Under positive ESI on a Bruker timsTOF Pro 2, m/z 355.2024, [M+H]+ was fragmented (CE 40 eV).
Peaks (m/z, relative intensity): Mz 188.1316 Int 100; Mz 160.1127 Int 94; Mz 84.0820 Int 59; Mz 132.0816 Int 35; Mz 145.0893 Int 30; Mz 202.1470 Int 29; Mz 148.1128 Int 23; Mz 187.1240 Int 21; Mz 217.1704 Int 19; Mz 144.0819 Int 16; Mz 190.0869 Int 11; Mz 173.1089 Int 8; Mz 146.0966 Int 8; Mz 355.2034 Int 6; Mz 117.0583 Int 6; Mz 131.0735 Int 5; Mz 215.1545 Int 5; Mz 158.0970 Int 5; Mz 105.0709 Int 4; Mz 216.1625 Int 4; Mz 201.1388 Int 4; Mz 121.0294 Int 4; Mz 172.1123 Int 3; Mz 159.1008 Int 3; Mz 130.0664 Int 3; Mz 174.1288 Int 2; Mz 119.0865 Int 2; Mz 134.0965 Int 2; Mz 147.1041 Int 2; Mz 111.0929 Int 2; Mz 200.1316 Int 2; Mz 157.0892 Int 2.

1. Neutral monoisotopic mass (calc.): 354.1943
2. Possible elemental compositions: C21H26N2O3 (+2.2 ppm), C18H33ClF2S (-2.4 ppm), C15H28F2N2O5 (-4.2 ppm); 44 CHNOPSFCl formulas within 10 ppm
3. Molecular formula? C21H26N2O3
4. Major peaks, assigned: 188.1316 C12H16N2+, 160.1127 C11H14N+, 145.0893 C10H11N+, 132.0816 C9H10N+, 84.0820 C5H10N+
5. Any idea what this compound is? 2-{2-[4-(2,3-dimethylphenyl)piperazin-1-yl]ethoxy}benzoic acid
6. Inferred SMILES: Cc1cccc(N2CCN(CCOc3ccccc3C(=O)O)CC2)c1C
